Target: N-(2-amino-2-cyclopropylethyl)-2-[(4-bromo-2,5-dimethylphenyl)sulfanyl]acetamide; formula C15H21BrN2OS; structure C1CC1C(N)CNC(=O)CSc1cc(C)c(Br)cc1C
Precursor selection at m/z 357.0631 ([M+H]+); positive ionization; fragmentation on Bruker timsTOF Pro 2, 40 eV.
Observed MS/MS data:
strong (>30%): 84.082 [C5H10N+] 150.051 [C9H10S+]
medium (5-30%): 67.055 [C5H7+] 149.041 [C9H9S+] 228.969 [C9H10BrS+]
weak (<5%): 82.066 [C5H8N+] 96.082 [C6H10N+] 106.080 125.085 [C7H11NO+] 136.035 [C8H8S+] 162.050 [C10H10S+] 178.044 [C10H10OS+]
CCS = 170.1
